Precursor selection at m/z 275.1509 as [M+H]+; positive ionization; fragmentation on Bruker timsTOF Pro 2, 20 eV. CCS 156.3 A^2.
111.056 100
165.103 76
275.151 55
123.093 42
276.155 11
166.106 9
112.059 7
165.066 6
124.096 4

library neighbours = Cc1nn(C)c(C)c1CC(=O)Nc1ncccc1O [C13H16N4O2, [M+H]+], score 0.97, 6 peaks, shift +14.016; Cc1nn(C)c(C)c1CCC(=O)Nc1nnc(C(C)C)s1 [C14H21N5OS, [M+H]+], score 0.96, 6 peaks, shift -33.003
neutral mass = 274.1430
formula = C14H18N4O2
precursor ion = C14H19N4O2+
rdbe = 8
smiles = Cc1nn(C)c(C)c1CCC(=O)Nc1ncccc1O
name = N-(3-hydroxypyridin-2-yl)-3-(1,3,5-trimethyl-1H-pyrazol-4-yl)propanamide
